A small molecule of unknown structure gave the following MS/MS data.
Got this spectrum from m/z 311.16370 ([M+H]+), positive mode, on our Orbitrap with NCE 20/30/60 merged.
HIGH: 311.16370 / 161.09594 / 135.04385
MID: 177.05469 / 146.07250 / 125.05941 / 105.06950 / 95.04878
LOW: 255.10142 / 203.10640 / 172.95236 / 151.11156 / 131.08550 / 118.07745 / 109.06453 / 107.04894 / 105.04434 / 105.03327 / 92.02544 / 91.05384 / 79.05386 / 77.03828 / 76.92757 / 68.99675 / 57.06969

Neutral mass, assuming [M+H]+: 311.16370 - 1.0073 = 310.1564 Da.
Of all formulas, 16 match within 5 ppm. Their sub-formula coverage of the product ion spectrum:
C20H22O3 -1.5 ppm, 98%
C14H23N4O2P +1.8 ppm, 96%
C13H19FN6O2 +3.5 ppm, 96%
Assigning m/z 177.05469 as C10H9O3+ works for C20H22O3; the same peak has no subformula in C14H23N4O2P.
Fragment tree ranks C20H22O3 first (-1.5 ppm, RDBE 10).
Interpreting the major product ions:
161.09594 C11H13O+, loss of C9H10O2
146.07250 C10H10O+, loss of C10H13O2
135.04385 C8H7O2+, loss of C12H16O; methylenedioxybenzyl or methoxybenzoyl
105.06950 C8H9+, loss of C12H14O3
95.04878 C6H7O+, loss of C14H16O2
Identification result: Avobenzone (C20H22O3) with SMILES COc1ccc(C(=O)CC(=O)c2ccc(C(C)(C)C)cc2)cc1.
Chemotaxonomic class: Chalcones and dihydrochalcones
